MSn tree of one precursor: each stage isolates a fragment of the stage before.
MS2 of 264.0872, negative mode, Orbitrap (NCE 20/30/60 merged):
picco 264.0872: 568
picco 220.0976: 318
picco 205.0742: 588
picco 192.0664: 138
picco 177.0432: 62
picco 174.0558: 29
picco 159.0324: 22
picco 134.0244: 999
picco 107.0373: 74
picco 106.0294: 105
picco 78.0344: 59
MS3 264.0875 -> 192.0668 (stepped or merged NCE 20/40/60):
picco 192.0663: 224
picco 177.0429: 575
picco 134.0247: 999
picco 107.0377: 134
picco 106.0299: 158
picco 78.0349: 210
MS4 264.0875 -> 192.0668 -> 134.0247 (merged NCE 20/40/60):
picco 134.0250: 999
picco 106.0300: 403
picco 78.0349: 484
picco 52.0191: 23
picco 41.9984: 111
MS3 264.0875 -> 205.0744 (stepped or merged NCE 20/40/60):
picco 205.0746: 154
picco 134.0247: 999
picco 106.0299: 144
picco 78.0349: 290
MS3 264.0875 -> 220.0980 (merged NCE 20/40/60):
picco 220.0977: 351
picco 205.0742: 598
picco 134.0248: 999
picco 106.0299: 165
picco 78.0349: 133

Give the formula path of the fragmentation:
C13H14NO5- -(C3H4O2)-> C10H10NO3- -(C3H6O)-> C7H4NO2-
C13H14NO5- -(C2H3O2)-> C11H11NO3-
C13H14NO5- -(CO2)-> C12H14NO3-
- What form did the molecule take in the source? [M-H]-
- Predicted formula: C13H15NO5
- Which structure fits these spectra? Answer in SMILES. O(C)c1ccc(NC(=O)C2CCCO2)c(C(=O)O)c1
- Name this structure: 5-methoxy-2-[(2S)-oxolane-2-amido]benzoic acid
